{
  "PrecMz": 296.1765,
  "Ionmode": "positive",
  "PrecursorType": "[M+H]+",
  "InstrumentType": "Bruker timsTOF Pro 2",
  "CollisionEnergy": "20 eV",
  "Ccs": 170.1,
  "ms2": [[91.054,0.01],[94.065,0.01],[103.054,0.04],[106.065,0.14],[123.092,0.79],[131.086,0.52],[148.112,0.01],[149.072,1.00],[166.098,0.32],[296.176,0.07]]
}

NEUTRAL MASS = 295.1685
PRECURSOR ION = C18H22N3O+
FORMULA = C18H21N3O
GROUPS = urea; benzene ring; pyridine
SMILES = O=C(NCCc1ccccn1)NC1(c2ccccc2)CCC1
